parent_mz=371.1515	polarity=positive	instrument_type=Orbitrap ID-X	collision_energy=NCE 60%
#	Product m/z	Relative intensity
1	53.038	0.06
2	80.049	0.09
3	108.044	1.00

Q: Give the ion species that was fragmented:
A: [M+H]+
Q: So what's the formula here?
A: C19H19FN4O3
Q: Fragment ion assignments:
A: 108.044 C6H6NO+, 80.049 C5H6N+, 53.038 C4H5+
Q: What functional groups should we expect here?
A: amide; benzene ring; piperidine; pyrimidine; aryl fluoride
Q: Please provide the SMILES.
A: Cn1cccc1C(=O)N1CCC(n2c(=O)[nH]c3ccc(F)cc3c2=O)CC1
